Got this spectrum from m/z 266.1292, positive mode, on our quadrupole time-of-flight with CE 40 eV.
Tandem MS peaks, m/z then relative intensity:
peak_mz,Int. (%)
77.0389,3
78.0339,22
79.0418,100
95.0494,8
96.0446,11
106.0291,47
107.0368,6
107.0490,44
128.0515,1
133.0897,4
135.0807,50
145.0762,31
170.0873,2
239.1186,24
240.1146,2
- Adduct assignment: [M+H]+
- Formula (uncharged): C16H15N3O
- Please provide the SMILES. CC(C)(C#N)c1ccc(NC(=O)c2ccncc2)cc1
